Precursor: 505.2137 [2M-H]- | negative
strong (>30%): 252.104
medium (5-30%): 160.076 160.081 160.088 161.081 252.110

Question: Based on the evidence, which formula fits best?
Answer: C13H16FNO3
Question: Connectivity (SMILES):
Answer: CC(NC(=O)C(C)(C)c1ccccc1F)C(=O)O
Question: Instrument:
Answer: Bruker timsTOF Pro 2
Question: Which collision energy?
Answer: stepped 20/40/60 eV
